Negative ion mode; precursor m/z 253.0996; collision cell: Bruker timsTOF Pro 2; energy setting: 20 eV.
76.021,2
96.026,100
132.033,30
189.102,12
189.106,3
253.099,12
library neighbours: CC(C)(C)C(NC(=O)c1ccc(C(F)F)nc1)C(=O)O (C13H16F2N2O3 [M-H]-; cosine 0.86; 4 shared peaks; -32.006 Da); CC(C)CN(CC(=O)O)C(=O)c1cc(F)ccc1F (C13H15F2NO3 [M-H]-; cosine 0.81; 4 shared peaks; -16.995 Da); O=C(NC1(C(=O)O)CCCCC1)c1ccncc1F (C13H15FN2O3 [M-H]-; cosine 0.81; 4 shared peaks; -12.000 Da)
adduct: [M-H]-
formula: C12H15FN2O3
smiles: CCC(C)C(NC(=O)c1ccncc1F)C(=O)O
